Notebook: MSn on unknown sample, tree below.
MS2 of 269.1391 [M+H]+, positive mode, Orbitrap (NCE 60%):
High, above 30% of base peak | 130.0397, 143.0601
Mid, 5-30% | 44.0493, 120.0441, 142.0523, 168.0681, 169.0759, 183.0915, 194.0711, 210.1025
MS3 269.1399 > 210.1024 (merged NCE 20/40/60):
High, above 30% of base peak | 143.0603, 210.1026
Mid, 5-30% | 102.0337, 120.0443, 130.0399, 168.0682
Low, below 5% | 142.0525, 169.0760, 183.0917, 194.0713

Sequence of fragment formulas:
C15H17N4O+ -(C2H5NO)-> C13H12N3+
Formula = C15H16N4O
Smiles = CC(=O)NC(C)c1cnn(-c2ccc(C#N)cc2)c1C
